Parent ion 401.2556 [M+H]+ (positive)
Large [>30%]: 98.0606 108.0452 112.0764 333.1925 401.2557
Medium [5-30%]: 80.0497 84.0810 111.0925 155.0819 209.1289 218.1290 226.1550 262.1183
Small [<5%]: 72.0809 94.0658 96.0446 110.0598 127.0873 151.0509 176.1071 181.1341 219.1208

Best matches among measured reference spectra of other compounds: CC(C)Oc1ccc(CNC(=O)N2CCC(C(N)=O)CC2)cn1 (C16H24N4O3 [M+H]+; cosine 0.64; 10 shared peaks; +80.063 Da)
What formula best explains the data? C22H32N4O3
What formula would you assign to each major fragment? 333.1925 C17H25N4O3+, 262.1183 C13H16N3O3+, 155.0819 C7H11N2O2+, 112.0764 C6H10NO+, 111.0925 C6H11N2+, 108.0452 C6H6NO+, 98.0606 C5H8NO+, 84.0810 C5H10N+
Any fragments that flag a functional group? 84.0810 = tetrahydropyridinium (piperidine type)
Predicted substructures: amide, urea, pyridine, piperidine, pyrrolidine
Which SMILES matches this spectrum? C(=O)(N1CCCC1)N1CCC(C(=O)NCc2ccc(OC3CCCC3)nc2)CC1
MS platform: Bruker timsTOF Pro 2
Collision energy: stepped 20/40/60 eV
Collision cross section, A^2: 196.0
